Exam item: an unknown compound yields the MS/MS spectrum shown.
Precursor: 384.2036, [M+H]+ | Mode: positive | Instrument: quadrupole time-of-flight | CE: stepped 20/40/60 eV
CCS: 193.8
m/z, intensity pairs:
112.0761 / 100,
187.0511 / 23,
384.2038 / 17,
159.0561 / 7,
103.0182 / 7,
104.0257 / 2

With [M+H]+ as the ion type, we get M = 384.2036 - 1.0073 = 383.1963.
Formula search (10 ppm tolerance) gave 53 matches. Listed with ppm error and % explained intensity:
C17H26FN5O4 -1.5 ppm, 100%
C20H25N5O3 +1.5 ppm, 100%
C18H30N3O4P -2.8 ppm, 100%
C15H26ClN9O +3.8 ppm, 100%
Tied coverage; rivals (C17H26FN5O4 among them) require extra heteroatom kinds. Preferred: C20H25N5O3, +1.5 ppm, RDBE 11.
How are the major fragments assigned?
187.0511 C10H7N2O2+, loss of C10H19N3O
159.0561 C9H7N2O+, loss of C11H19N3O2
112.0761 C6H10NO+, loss of C14H16N4O2
103.0182 C7H3O+, loss of C13H23N5O2
Product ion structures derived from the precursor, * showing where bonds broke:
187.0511 *C(=O)c1ccc(-c2nc(C)no2)cc1
159.0561 *c1ccc(-c2nc(C)no2)cc1
112.0761 *C(=O)N1CCCCC1
103.0182 *C(=O)c1ccc(*)cc1
The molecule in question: 1-[4-(3-methyl-1,2,4-oxadiazol-5-yl)benzoyl]-4-(piperidine-1-carbonyl)piperazine (C20H25N5O3), SMILES Cc1noc(-c2ccc(C(=O)N3CCN(C(=O)N4CCCCC4)CC3)cc2)n1.
